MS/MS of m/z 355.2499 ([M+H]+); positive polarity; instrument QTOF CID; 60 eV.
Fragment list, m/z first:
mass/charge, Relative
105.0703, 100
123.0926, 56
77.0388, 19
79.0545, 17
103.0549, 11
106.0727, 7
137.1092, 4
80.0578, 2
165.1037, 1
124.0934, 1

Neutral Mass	354.2420
Formula	C21H30N4O
Groups	amide, tertiary amine, benzene ring, piperazine, pyrazole
Name	1-{4-[(2-methylphenyl)methyl]piperazin-1-yl}-3-(1,3,5-trimethyl-1H-pyrazol-4-yl)propan-1-one
Smiles	Cc1ccccc1CN1CCN(C(=O)CCc2c(C)nn(C)c2C)CC1
